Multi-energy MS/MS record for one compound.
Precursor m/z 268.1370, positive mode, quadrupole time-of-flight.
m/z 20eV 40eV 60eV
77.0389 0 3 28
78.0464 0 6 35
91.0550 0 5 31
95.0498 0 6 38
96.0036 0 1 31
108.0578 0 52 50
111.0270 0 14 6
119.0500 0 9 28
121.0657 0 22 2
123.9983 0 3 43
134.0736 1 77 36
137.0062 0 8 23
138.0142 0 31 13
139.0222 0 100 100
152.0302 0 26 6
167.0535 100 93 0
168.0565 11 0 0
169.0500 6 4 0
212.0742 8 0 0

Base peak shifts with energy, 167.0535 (C9H11OS+) first, then 139.0222 (C7H7OS+) at the top of the ramp.
Question: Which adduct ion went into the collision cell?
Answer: [M+H]+
Question: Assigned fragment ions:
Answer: 167.0535 C9H11OS+, 152.0302 C8H8OS+, 139.0222 C7H7OS+, 138.0142 C7H6OS+, 137.0062 C7H5OS+, 123.9983 C6H4OS+, 111.0270 C6H7S+, 108.0578 C7H8O+
Question: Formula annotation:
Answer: C14H21NO2S
Question: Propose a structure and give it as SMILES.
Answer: c1(SC(C)C(=O)NC(C)(C)C)ccc(OC)cc1
